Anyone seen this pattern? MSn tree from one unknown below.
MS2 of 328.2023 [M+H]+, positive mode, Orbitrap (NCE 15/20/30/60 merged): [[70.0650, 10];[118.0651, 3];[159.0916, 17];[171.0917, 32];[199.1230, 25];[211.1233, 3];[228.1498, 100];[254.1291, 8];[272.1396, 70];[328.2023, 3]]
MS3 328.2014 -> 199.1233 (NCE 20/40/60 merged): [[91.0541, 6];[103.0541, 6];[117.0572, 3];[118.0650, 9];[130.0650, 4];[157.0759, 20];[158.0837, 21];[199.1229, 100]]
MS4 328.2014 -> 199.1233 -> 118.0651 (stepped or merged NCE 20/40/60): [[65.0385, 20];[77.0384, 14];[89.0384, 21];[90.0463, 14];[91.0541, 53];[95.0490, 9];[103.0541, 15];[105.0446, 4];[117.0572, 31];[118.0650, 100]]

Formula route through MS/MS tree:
C19H26N3O2+ -(C6H11NO2)-> C13H15N2+ -(C5H7N)-> C8H8N+
formula	C19H25N3O2
smiles	CC(C)(C)OC(=O)N1CCCC(c2ncc(-c3ccccc3)[nH]2)C1
name	tert-Butyl 3-(4-phenyl-1H-imidazol-2-yl)piperidine-1-carboxylate
